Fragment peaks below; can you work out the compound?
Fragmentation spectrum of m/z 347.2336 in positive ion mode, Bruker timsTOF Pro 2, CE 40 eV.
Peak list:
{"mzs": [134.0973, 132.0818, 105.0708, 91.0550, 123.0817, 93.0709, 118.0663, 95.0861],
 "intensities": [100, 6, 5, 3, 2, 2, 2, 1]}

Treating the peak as [M+H]+ leaves a neutral of 347.2336 - 1.0073 = 346.2263 Da.
20 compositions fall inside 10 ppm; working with C20H30N2O3 (+2.0 ppm; RDBE 7).
Observed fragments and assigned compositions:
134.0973 C9H12N+, loss of C11H19NO3
132.0818 C9H10N+, loss of C11H21NO3
105.0708 C8H9+, loss of C12H22N2O3
91.0550 C7H7+, loss of C13H24N2O3; benzyl/tropylium
Rough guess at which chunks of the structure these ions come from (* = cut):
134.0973 *C(c1ccccc1)N(C)C
132.0818 *C(c1ccccc1)N(C)C
91.0550 *C(*)c1ccccc1
On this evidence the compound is 2-(dimethylamino)-N-{3-ethoxy-7-oxaspiro[3.5]nonan-1-yl}-2-phenylacetamide (C20H30N2O3), SMILES CCOC1CC(NC(=O)C(c2ccccc2)N(C)C)C12CCOCC2.
